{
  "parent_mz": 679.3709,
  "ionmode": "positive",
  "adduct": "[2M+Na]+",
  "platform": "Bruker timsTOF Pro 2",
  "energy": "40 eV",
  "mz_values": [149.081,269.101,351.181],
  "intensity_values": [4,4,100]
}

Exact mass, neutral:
328.1899
What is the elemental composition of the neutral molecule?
C18H24N4O2
Q: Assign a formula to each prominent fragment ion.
269.101 C12H14N4NaO2+
What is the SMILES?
Cc1nnc(CNC(=O)c2ccccc2OC2CCCCC2)n1C
